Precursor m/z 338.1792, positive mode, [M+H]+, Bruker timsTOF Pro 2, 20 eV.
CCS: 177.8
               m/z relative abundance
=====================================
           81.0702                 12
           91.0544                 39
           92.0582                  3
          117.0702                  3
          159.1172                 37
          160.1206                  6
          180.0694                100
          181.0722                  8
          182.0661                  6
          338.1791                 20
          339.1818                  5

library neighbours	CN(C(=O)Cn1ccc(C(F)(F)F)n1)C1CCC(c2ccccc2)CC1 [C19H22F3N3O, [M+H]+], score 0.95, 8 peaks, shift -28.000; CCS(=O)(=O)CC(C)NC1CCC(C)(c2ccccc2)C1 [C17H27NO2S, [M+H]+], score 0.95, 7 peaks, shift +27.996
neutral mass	337.1712
formula	C18H27NO3S
smiles	CC(C)CS(=O)(=O)CC(=O)NC1CCCC1Cc1ccccc1
name	N-(2-benzylcyclopentyl)-2-(2-methylpropanesulfonyl)acetamide
